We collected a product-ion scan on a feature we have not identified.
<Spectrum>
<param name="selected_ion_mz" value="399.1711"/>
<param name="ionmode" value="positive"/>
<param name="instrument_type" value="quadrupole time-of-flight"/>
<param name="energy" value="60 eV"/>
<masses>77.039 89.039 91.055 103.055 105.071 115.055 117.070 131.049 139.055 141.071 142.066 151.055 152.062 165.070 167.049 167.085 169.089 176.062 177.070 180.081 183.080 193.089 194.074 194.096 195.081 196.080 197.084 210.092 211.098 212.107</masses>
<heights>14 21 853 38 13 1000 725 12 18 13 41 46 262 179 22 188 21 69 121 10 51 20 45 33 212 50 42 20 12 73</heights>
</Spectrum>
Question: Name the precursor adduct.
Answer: [M+H]+
Question: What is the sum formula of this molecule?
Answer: C25H22N2O3
Question: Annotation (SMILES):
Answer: O=C(NCC1Cc2ccccc21)C(=O)Nc1cccc(-c2ccc3c(c2)CCO3)c1
